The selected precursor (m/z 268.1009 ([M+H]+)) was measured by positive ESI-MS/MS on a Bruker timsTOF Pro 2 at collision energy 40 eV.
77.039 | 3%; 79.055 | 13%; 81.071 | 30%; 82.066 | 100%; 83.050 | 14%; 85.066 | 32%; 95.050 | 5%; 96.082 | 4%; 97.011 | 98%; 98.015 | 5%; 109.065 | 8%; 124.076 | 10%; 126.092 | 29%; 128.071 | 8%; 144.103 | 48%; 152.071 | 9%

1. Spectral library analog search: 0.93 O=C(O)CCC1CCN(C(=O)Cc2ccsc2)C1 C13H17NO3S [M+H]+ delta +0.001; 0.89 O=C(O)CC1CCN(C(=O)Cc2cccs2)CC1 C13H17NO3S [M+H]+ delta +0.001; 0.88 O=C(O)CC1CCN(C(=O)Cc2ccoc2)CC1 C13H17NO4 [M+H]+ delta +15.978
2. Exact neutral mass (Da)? 267.0929
3. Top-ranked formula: C13H17NO3S
4. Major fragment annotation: 144.103 C7H14NO2+, 97.011 C5H5S+, 82.066 C5H8N+
5. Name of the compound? 2-{1-[2-(thiophen-3-yl)acetyl]piperidin-4-yl}acetic acid
6. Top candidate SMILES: N1(C(=O)Cc2ccsc2)CCC(CC(=O)O)CC1
